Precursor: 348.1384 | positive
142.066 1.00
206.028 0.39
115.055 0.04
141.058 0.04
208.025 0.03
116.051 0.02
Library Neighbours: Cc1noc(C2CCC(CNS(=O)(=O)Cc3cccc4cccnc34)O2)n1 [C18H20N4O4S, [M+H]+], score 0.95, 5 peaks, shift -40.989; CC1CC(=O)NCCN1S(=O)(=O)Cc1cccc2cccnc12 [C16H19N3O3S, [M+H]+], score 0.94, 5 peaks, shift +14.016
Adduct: [M+H]+
Candidate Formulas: C17H19ClFN5 (-0.5 ppm), C17H21N3O3S (+2.2 ppm), C14H20ClF2N5O (-3.8 ppm), C11H24Cl2FN5O2 (+5.8 ppm), C19H19F2NO3 (-6.3 ppm); 72 CHNOPSFCl formulas within 10 ppm
Formula: C17H21N3O3S
Smiles: CNC(=O)C1CCCCN1S(=O)(=O)Cc1cccc2cccnc12
Name: N-methyl-1-[(quinolin-8-yl)methanesulfonyl]piperidine-2-carboxamide
Instrument: Bruker timsTOF Pro 2
Collision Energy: 20/40/60 eV combined
Ccs: 171.4
